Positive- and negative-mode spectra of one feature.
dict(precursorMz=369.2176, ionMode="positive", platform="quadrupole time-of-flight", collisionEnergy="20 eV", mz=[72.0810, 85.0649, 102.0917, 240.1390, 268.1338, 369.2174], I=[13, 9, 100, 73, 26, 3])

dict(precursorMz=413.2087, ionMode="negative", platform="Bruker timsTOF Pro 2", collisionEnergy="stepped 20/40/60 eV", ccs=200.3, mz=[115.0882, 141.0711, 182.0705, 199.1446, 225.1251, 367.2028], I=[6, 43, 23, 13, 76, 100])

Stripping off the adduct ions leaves 368.2103 from 369.2176 as [M+H]+; 368.2105 from 413.2087 as [M+HCOO]-.
1. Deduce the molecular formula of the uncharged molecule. C22H28N2O3
2. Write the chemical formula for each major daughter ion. from the [M+H]+ precursor, 268.1338 C17H18NO2+, 240.1390 C16H18NO+, 102.0917 C5H12NO+, 85.0649 C5H9O+, 72.0810 C4H10N+
3. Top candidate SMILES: CC(C)C(NC(=O)Cc1cccc2ccccc12)C(=O)NCC1CCCO1
